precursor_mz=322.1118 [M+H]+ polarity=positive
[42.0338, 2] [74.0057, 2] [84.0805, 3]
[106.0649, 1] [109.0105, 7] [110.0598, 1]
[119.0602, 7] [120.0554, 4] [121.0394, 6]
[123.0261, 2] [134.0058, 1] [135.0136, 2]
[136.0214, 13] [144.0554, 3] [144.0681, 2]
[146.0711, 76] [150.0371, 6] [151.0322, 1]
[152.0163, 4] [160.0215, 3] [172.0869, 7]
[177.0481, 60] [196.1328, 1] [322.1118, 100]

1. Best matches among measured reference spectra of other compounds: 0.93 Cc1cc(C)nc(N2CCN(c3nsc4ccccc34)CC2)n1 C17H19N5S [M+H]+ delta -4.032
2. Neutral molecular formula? C17H15N5S
3. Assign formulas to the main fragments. 177.0481 C9H9N2S+, 146.0711 C8H8N3+, 136.0214 C7H6NS+
4. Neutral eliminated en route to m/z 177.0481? C8H7N3
5. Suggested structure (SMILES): n1sc2ccccc2c1N1CCN(c2cccc(C#N)n2)CC1
6. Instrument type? Orbitrap ID-X
7. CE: NCE 20/45/60 merged
